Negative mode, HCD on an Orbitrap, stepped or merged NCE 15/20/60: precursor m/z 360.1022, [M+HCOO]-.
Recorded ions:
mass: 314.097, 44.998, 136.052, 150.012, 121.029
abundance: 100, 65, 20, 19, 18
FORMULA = C16H17N3O2S
FRAGMENTS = 314.097 C16H16N3O2S-, 121.029 C7H5O2-
GROUPS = methoxy, benzene ring, thiophene, pyrimidine
SMILES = N(CCc1ccc(OC)c(OC)c1)c1ncnc2sccc12
